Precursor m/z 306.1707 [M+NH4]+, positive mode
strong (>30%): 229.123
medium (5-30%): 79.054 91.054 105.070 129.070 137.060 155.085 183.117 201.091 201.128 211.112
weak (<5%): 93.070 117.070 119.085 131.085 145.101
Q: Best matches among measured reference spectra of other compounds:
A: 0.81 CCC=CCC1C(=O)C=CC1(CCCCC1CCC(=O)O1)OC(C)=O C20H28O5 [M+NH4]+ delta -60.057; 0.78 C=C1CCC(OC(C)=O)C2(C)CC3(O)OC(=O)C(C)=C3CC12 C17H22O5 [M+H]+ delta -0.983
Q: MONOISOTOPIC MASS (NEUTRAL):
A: 288.1362
Q: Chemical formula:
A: C17H20O4
Q: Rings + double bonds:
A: 8
Q: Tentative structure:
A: C=C1C(=O)OC2C1CCC(=C)C1CC(OC(C)=O)C(=C)C12
Q: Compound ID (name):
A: Zaluzanin D
Q: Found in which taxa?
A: Zaluzania triloba, Zaluzania angusta
Q: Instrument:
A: Orbitrap ID-X
Q: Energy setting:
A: NCE 15/20/60 merged
